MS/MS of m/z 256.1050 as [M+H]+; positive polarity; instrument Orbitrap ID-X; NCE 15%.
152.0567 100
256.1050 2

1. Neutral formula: C9H13N5O4
2. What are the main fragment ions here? 152.0567 C5H6N5O+
3. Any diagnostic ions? 152.0567 = protonated guanine
4. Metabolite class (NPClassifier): Alkaloids > Pseudoalkaloids
5. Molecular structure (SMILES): Nc1nc(=O)c2ncn(COC(CO)CO)c2[nH]1
6. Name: Ganciclovir
